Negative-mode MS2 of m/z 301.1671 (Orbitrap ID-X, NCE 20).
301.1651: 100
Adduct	[M-H]-
Neutral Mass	302.1743
Candidate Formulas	C16H22N4O2 (+0.3 ppm), C8H24ClFN8O (-0.6 ppm), C9H22N10S (-1.9 ppm), C11H22F4N4O (+4.6 ppm); 10 CHNOPSFCl formulas within 5 ppm
Formula	C16H22N4O2
